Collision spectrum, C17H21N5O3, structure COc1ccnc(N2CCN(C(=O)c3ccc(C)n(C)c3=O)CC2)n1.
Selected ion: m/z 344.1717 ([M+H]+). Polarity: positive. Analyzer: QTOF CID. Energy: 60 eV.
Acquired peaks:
dominant [30-100%]: 150.056 [C8H8NO2+] | intermediate [5-30%]: 92.051 [C6H6N+] / 94.067 [C6H8N+] / 120.045 [C7H6NO+] | minor [0-5%]: 107.038 / 122.061 [C7H8NO+]
Ion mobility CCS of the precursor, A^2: 176.1
